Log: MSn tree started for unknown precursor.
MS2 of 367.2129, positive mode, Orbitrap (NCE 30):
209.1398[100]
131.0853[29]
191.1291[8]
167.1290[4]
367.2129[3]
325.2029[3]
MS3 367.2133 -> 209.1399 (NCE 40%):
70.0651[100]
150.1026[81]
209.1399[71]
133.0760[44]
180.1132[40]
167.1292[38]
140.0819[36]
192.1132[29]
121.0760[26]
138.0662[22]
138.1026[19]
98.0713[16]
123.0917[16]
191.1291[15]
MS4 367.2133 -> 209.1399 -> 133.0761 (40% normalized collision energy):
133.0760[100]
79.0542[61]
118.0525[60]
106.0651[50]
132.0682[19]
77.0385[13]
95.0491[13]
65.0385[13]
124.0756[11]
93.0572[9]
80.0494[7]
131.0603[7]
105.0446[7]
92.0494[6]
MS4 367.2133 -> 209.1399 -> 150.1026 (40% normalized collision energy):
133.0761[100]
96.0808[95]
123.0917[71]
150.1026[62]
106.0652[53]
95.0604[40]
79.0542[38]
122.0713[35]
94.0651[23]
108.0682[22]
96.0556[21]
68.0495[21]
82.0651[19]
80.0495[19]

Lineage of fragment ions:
C21H27N4O2+ -(C11H10O)-> C10H17N4O+ -(C2H8N2O)-> C8H9N2+
C21H27N4O2+ -(C11H10O)-> C10H17N4O+ -(C2H5NO)-> C8H12N3+
Adduct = [M+H]+
Formula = C21H26N4O2
Smiles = n1cc(NC(C)=O)c(C2CCCN(C(=O)C3CCCc4ccccc43)C2)[nH]1
